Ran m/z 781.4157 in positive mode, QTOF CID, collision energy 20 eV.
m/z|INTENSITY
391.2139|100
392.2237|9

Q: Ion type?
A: [2M+H]+
Q: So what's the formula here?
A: C23H26N4O2
Q: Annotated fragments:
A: 391.2139 C23H27N4O2+
